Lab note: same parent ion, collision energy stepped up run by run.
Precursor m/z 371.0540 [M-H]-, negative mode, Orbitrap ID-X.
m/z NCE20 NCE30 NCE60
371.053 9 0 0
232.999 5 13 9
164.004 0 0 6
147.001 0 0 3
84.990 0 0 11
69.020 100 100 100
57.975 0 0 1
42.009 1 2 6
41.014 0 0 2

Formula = C13H11F3N6O2S
Smiles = O=C(CCCn1cnnn1)Nc1nc2ccc(OC(F)(F)F)cc2s1
